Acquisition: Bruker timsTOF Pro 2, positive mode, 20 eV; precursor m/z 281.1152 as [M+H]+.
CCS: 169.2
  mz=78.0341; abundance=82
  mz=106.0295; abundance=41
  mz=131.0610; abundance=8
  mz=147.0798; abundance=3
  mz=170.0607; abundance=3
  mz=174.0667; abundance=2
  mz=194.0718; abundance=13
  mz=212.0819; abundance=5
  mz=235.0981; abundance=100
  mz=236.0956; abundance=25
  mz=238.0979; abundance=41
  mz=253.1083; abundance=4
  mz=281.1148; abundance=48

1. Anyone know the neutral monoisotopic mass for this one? 280.1073
2. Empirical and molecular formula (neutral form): C14H12N6O
3. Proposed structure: Cc1nnnn1-c1cccc(NC(=O)c2ccccn2)c1
